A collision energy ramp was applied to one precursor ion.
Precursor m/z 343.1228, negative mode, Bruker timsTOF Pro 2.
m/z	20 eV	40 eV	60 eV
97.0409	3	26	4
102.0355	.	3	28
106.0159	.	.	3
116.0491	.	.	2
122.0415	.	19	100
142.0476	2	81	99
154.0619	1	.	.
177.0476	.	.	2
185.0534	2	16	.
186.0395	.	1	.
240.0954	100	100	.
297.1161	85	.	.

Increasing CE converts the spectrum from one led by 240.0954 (C11H12F2N3O-) to one led by 122.0415 (C7H5FN-).
Ionization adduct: [M+HCOO]-
Fragment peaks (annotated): 297.1161 C13H15F2N4O2-; 240.0954 C11H12F2N3O-; 185.0534 C8H7F2N2O-; 142.0476 C7H6F2N-; 122.0415 C7H5FN-; 102.0355 C7H4N-; 97.0409 C4H5N2O-
Provide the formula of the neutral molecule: C13H16F2N4O2
Which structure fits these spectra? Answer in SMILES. CNC(=O)NC1CN(C(=O)c2ccc(C(C)(F)F)nc2)C1
